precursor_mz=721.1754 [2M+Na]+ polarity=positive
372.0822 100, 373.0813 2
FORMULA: C16H19N3O2S2
INSTRUMENT: Bruker timsTOF Pro 2
COLLISION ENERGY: 40 eV
CCS: 259.3
